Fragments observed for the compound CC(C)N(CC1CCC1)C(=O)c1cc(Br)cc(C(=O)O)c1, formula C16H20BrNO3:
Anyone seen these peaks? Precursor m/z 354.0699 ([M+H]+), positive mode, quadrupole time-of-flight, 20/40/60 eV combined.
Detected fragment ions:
{"ions": [[354.0705, 999, "C16H21BrNO3+"], [243.9612, 778, "C8H7BrNO3+"], [226.9346, 607, "C8H4BrO3+"], [286.0075, 305, "C11H13BrNO3+"], [312.0239, 174, "C13H15BrNO3+"], [225.9509, 156, "C8H5BrNO2+"], [142.9494, 151], [198.9398, 118, "C7H4BrO2+"], [77.0386, 94, "C6H5+"], [156.9651, 92, "C6H6Br+"], [182.9446, 77, "C7H4BrO+"], [200.9546, 65, "C7H6BrO2+"], [78.0462, 26, "C6H6+"]]}
Collision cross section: 178.0
